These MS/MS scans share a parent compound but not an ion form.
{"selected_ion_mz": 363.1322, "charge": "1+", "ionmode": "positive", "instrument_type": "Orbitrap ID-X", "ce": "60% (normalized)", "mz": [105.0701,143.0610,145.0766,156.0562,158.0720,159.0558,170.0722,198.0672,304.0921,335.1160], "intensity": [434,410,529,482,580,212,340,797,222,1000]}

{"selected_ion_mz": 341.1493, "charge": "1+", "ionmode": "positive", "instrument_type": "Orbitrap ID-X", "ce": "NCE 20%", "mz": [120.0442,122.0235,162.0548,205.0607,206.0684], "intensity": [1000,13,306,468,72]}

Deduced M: 340.1430 from 363.1322 as [M+Na]+, 340.1420 from 341.1493 as [M+H]+.
{"formula": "C19H20N2O4", "fragments": "from the [M+Na]+ precursor, 198.0672 C13H10O2+, 170.0722 C12H10O+, 159.0558 C9H7N2O+, 105.0701 C8H9+", "smiles": "CCCc1ccc(OCc2ccc(C(=O)Nc3cc(C)on3)o2)cc1", "name": "N-(5-methyl-3-isoxazolyl)-5-[(4-propylphenoxy)methyl]-2-furamide"}
